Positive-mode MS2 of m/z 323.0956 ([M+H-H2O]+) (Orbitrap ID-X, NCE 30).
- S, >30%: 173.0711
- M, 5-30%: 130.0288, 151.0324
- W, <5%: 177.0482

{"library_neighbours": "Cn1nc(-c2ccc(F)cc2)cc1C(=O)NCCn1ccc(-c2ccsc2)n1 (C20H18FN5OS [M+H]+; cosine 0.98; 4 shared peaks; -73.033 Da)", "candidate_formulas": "C19H17ClN2O2 (+3.0 ppm), C10H13FN10OS (+3.0 ppm), C9H15ClF2N8O2 (+4.2 ppm); 43 CHNOPSFCl formulas within 5 ppm", "formula": "C19H17ClN2O2", "rdbe": "12"}
